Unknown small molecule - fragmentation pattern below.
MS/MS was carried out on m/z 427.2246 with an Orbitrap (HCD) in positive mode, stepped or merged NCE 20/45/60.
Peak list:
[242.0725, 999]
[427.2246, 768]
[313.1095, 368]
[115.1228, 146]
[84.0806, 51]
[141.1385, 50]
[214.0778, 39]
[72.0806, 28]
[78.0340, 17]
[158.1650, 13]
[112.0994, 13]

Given [M+H]+, one obtains M = 427.2246 - 1.0073 = 426.2173 Da.
formula_candidates=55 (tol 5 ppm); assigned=C22H27FN6O2; error=-1.5 ppm; rdbe=12
Explaining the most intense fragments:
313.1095 C16H14FN4O2+, loss of C6H14N2
242.0725 C13H9FN3O+, loss of C9H19N3O
214.0778 C12H9FN3+, loss of C10H19N3O2
141.1385 C8H17N2+, loss of C14H11FN4O2
115.1228 C6H15N2+, loss of C16H13FN4O2
84.0806 C5H10N+, loss of C17H18FN5O2
The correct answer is N-[2-(4-ETHYLPIPERAZIN-1-YL)ETHYL]-2-[3-(4-FLUOROPHENYL)-2-OXO-1H,2H,3H-IMIDAZO[4,5-B]PYRIDIN-1-YL]ACETAMIDE, C22H27FN6O2, SMILES CCN1CCN(CCNC(=O)Cn2c(=O)n(-c3ccc(F)cc3)c3ncccc32)CC1.
